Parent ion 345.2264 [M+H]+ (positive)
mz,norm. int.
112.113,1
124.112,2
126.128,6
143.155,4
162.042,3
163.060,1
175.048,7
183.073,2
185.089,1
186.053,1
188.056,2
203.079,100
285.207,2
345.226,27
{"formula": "C17H27F3N4", "fragments": "203.079 C9H10F3N2+, 175.048 C7H6F3N2+, 143.155 C8H19N2+, 126.128 C8H16N+", "smiles": "C(NCC1(C)CCN(C)CC1)c1c(C(F)(F)F)nc2n1CCCC2", "instrument": "Bruker timsTOF Pro 2", "collision_energy": "stepped 20/40/60 eV", "ccs": "175.8"}
